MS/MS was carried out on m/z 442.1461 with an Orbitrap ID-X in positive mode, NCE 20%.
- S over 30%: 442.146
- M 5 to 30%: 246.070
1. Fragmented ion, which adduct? [M+H]+
2. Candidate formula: C22H24ClN5OS
3. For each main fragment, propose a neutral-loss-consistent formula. 246.070 C12H12N3OS+
4. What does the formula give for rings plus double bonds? 13
5. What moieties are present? amide, aniline nitrogen, benzene ring, pyridine, piperidine, piperazine, thiazole
6. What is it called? 1-(3-CHLOROPHENYL)-4-(1-{[1,3]THIAZOLO[5,4-B]PYRIDIN-2-YL}PIPERIDINE-3-CARBONYL)PIPERAZINE
7. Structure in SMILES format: O=C(C1CCCN(c2nc3cccnc3s2)C1)N1CCN(c2cccc(Cl)c2)CC1
